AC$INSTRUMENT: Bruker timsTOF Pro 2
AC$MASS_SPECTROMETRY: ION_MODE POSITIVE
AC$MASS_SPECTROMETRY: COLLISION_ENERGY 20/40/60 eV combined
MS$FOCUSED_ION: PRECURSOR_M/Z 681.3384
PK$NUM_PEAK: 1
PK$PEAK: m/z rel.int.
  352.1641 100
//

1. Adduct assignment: [2M+Na]+
2. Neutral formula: C18H23N3O3
3. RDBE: 9
